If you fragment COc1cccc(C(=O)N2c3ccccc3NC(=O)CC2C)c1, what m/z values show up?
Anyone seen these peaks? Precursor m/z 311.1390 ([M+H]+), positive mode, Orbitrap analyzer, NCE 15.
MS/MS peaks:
big peaks (over 30%): [135.0439, 159.0914]
mid-size peaks (5 to 30%): [225.1022, 243.1126, 311.1389]
small peaks (up to 5%): [267.1129, 293.1286]
